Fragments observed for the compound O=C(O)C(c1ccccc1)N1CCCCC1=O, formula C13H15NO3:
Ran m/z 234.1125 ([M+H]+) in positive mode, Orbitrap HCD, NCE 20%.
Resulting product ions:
Large (over 30%):
188.107 [C12H14NO+]
Medium (5 to 30%):
100.076 [C5H10NO+] 135.044 [C8H7O2+] 216.102 [C13H14NO2+]
Small (up to 5%):
234.113 [C13H16NO3+]
